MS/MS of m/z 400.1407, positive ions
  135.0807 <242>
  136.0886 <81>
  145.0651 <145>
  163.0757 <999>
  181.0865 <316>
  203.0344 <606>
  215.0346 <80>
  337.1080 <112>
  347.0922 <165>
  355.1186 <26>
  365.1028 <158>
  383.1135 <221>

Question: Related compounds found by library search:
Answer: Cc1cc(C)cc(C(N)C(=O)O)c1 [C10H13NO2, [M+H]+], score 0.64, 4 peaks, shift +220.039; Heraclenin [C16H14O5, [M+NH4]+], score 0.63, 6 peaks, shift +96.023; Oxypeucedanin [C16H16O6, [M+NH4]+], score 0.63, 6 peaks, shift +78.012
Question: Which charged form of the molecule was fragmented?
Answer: [M+NH4]+
Question: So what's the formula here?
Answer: C21H18O7
Question: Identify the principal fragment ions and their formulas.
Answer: 383.1135 C21H19O7+; 203.0344 C11H7O4+; 181.0865 C10H13O3+; 163.0757 C10H11O2+; 135.0807 C9H11O+
Question: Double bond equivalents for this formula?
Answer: 13
Question: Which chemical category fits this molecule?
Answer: Furanocoumarins
Question: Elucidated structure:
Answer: CC1=CC(CC2(C)OC2COc2c3occc3cc3ccc(=O)oc23)OC1=O
Question: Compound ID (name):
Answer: 2',3'-Epoxyindicolactone
Question: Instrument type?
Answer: Orbitrap ID-X
Question: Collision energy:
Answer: 20% (normalized)
